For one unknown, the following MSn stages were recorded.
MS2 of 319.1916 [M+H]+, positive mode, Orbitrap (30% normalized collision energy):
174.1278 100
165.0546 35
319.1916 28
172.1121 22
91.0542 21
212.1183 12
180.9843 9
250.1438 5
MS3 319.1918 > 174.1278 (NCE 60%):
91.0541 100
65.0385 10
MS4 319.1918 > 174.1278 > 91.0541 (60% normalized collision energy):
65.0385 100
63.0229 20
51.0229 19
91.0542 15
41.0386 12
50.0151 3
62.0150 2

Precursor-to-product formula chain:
C20H23N4+ -(C8H7N3)-> C12H16N+ -(C5H9N)-> C7H7+
Q: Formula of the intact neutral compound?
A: C20H22N4
Q: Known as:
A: N-(1-benzylpiperidin-4-yl)quinazolin-4-amine
Q: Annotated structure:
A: c1ccc(CN2CCC(Nc3ncnc4ccccc34)CC2)cc1
